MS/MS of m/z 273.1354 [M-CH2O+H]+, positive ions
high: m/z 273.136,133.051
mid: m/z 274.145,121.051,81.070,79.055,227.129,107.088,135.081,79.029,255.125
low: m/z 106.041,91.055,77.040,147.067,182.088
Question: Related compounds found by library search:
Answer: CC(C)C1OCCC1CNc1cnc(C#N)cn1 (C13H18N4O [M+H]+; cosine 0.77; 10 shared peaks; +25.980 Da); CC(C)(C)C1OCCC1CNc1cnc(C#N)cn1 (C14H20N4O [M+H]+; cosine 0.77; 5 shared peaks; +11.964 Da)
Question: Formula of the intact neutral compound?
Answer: C15H18N4O3
Question: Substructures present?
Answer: carboxylic acid; nitrile; piperidine; pyrimidine
Question: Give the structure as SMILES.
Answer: N#Cc1cncnc1N1CCC(C2CCC(C(=O)O)O2)CC1
Question: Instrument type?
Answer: Bruker timsTOF Pro 2
Question: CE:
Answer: 20/40/60 eV combined
Question: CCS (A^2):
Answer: 158.4
